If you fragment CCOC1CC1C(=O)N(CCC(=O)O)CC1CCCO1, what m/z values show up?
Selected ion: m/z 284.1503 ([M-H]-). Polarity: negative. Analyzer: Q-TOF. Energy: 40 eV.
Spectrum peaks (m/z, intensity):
72.0476 5
82.0309 33
128.0722 100
156.1029 3
184.0968 5
212.1295 30
Collision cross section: 170.1
